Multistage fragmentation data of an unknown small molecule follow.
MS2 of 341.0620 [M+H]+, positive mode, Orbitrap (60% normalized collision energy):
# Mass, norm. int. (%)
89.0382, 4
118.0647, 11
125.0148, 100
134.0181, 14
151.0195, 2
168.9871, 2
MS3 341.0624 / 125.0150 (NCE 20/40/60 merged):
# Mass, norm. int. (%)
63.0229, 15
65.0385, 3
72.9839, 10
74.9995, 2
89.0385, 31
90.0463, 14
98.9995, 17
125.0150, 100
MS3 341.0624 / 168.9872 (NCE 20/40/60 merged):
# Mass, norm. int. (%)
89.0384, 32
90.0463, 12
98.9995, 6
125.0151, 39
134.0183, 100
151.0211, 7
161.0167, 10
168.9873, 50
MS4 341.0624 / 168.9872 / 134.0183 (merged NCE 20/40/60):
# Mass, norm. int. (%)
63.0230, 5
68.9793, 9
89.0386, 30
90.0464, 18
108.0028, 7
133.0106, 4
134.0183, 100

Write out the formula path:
C17H14ClN4S+, minus C10H8N4S gives C7H6Cl+
FORMULA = C17H13ClN4S
SMILES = Cc1ccc(-c2nnc3sc(Cc4cccc(Cl)c4)nn23)cc1
